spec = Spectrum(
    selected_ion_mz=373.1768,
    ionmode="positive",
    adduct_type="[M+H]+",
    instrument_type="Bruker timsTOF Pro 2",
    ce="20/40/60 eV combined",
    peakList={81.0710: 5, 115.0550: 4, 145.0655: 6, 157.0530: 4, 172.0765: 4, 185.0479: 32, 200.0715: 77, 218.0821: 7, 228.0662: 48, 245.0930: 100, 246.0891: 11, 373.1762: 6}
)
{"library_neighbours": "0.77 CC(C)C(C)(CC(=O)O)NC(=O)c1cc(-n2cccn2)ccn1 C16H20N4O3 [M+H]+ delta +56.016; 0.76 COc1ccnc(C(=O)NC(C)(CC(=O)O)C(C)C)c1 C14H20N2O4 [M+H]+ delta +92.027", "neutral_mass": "372.1685", "formula": "C20H24N2O5", "precursor_ion": "C20H25N2O5+", "fragments": "245.0930 C13H13N2O3+, 228.0662 C13H10NO3+, 218.0821 C12H12NO3+, 200.0715 C12H10NO2+, 185.0479 C11H7NO2+", "smiles": "COc1cccc(Oc2ccc(C(=O)NC3(CCO)CCOCC3)nc2)c1"}
